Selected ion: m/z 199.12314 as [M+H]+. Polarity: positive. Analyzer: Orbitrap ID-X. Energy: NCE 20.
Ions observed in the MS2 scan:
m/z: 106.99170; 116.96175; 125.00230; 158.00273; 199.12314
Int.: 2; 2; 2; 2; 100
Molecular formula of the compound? C13H14N2
